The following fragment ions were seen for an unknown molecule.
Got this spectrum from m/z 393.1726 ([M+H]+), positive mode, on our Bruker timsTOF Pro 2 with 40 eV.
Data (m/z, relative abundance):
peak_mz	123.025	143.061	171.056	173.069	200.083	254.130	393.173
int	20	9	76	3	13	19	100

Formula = C22H21FN4O2
Groups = amide, benzene ring, piperidine, imidazole, aryl fluoride
Smiles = C(=O)(NC1CCN(C(=O)c2ccc(-n3ccnc3)cc2)CC1)c1ccc(F)cc1
